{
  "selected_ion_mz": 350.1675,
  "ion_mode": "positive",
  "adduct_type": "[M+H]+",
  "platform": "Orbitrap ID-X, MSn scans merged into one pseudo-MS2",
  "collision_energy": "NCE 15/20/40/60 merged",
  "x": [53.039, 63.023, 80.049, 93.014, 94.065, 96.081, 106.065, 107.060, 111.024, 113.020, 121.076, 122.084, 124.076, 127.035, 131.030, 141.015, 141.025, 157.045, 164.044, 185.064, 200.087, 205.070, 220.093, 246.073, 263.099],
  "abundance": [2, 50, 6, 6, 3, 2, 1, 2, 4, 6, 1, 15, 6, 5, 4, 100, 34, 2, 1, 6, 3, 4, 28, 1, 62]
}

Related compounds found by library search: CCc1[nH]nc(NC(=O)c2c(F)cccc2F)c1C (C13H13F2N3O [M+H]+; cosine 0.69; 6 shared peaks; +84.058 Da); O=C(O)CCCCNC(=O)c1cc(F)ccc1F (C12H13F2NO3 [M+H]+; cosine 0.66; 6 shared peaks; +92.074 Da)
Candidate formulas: C18H21F2N3O2 (+0.1 ppm), C9H23F3N7O2P (-0.2 ppm), C10H25F2N5O4S (+2.0 ppm), C21H20FN3O (+3.4 ppm); 24 CHNOPSFCl formulas within 5 ppm
Neutral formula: C18H21F2N3O2
Structure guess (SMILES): Cn1cccc1C(CNC(=O)c1c(F)cccc1F)N1CCOCC1
